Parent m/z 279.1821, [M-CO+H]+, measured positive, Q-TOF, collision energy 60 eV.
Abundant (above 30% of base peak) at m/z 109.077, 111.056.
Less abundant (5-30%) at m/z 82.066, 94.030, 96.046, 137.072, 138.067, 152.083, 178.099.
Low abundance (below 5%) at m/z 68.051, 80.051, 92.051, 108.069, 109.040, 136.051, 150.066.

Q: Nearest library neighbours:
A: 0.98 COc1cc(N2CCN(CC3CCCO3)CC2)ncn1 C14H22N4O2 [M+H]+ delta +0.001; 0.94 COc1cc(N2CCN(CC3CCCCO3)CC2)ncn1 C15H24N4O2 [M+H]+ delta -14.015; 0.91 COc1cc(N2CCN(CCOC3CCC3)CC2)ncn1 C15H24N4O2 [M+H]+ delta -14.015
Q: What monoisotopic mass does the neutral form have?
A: 306.1692
Q: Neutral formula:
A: C15H22N4O3
Q: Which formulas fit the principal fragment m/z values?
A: 137.072 C7H9N2O+, 111.056 C5H7N2O+, 109.077 C6H9N2+, 96.046 C5H6NO+, 82.066 C5H8N+
Q: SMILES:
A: NC(=O)C1CCN(CCCNC(=O)c2ccc(O)nc2)CC1
